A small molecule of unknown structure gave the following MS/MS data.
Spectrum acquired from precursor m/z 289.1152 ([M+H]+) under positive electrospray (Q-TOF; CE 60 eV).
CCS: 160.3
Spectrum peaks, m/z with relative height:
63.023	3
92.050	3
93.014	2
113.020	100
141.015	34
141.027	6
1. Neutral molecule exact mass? 288.1074
2. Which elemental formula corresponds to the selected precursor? C16H15F2N2O+
3. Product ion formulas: 141.015 C7H3F2O+; 113.020 C6H3F2+; 63.023 C5H3+
4. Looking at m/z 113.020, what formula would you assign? C6H3F2+
5. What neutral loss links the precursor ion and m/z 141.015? C9H12N2
6. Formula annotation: C16H14F2N2O
7. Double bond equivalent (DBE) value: 10
8. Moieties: amide, benzene ring, pyridine, aryl fluoride
9. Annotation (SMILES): O=C(c1cc(F)ccc1F)N(Cc1ccccn1)C1CC1
